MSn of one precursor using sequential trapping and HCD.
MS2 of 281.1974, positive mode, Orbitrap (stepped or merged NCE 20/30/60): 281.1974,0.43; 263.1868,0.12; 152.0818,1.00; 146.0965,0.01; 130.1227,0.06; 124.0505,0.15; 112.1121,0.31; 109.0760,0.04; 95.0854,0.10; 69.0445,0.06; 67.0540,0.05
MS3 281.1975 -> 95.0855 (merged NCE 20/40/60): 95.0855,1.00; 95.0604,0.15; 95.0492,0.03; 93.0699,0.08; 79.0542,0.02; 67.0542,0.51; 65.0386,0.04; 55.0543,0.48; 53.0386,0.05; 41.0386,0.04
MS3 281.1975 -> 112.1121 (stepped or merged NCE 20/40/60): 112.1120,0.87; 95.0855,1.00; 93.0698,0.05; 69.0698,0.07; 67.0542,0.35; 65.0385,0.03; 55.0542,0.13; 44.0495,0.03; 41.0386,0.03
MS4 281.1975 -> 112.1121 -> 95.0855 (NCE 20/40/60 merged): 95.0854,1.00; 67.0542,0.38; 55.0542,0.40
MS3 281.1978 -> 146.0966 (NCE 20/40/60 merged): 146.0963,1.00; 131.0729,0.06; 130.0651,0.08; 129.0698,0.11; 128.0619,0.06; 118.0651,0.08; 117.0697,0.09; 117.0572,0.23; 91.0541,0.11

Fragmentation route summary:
C14H25N4O2+ -(C7H14N4O2)-> C7H11+
C14H25N4O2+ -(C7H11N3O2)-> C7H14N+ -(H3N)-> C7H11+
How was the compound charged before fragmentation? [M+H]+. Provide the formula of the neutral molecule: C14H24N4O2. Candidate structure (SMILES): CCc1nn(C)cc1NC(=O)NCC1(O)CCCCC1.
